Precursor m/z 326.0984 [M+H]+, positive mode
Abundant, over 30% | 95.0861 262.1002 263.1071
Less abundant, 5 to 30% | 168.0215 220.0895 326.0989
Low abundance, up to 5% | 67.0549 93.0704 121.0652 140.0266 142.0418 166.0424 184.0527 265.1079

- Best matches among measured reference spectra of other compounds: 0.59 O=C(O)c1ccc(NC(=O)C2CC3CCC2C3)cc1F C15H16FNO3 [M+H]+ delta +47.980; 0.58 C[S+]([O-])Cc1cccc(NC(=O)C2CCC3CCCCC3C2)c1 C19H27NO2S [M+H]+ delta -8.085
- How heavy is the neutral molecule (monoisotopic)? 325.0903
- Anyone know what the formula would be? C16H20ClNO2S
- Molecular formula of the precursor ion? C16H21ClNO2S+
- MS2 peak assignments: 262.1002 C15H17ClNO+, 168.0215 C8H7ClNO+, 95.0861 C7H11+
- Annotated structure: CS(=O)Cc1cc(NC(=O)CC2=CCCCC2)ccc1Cl
- Instrument: Bruker timsTOF Pro 2
- CE: 20 eV
- Collision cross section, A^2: 174.8
